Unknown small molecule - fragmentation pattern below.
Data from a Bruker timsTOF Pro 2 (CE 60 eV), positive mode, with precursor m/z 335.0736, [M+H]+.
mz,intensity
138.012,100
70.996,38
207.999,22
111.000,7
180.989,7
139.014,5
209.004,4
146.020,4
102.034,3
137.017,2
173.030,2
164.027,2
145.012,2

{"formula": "C15H15ClN4OS", "groups": "tertiary amine, benzene ring, thiazole, aryl chloride", "smiles": "Cc1nc(CN(C)Cc2csc(-c3ccc(Cl)cc3)n2)no1", "name": "{[2-(4-chlorophenyl)-1,3-thiazol-4-yl]methyl}(methyl)[(5-methyl-1,2,4-oxadiazol-3-yl)methyl]amine"}
